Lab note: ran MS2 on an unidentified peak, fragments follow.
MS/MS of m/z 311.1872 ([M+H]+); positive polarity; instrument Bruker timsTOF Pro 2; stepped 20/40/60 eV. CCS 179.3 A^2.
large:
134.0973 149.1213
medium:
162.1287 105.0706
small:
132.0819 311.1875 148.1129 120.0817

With [M+H]+ as the ion type, we get M = 311.1872 - 1.0073 = 310.1799.
Elemental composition C18H22N4O (+1.8 ppm, RDBE 10), picked from 24 formulas within 10 ppm.
Assigned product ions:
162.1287 C11H16N+, loss of C7H7N3O
149.1213 C10H15N+, loss of C8H8N3O
134.0973 C9H12N+, loss of C9H11N3O
132.0819 C9H10N+, loss of C9H13N3O
105.0706 C8H9+, loss of C10H14N4O
Candidate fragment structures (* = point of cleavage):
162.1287 *CN(CC)c1ccc(C)cc1C
149.1213 *N(CC)c1ccc(C)cc1C
105.0706 *c1ccc(C)cc1C
Note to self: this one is o1nc(-c2cnn(C)c2)cc1CN(CC)c1ccc(C)cc1C, C18H22N4O.
